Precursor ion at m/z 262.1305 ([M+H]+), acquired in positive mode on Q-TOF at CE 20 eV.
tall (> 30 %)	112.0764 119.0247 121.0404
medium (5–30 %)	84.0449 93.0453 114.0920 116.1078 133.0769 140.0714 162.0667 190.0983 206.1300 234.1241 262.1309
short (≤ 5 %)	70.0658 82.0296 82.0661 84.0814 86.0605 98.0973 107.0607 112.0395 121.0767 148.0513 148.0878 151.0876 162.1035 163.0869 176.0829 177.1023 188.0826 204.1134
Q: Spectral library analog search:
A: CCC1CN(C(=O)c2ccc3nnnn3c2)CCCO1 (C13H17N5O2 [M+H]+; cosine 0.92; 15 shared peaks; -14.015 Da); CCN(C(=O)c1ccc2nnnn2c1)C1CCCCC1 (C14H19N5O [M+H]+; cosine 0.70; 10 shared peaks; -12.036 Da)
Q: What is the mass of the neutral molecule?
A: 261.1226
Q: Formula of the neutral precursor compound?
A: C12H15N5O2
Q: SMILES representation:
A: CC1CN(C(=O)c2ccc3nnnn3c2)CCCO1
